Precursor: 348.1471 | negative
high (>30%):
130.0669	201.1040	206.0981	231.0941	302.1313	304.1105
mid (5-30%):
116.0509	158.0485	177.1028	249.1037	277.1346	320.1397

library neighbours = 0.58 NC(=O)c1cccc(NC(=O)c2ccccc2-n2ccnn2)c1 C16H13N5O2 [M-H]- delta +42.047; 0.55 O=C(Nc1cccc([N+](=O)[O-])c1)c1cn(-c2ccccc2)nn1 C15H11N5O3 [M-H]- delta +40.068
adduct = [M-H]-
neutral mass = 349.1539
candidate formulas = C14H22F3N5S (-1.2 ppm), C19H19N5O2 (+1.4 ppm), C15H27NO6S (-4.4 ppm), C18H23NO6 (+5.3 ppm); 54 CHNOPSFCl formulas within 10 ppm
formula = C19H19N5O2
groups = amide, benzene ring
smiles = CCNC(=O)c1ccc(NC(=O)c2ccccc2-n2ccnn2)c(C)c1
instrument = Bruker timsTOF Pro 2
collision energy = 40 eV
ccs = 191.6
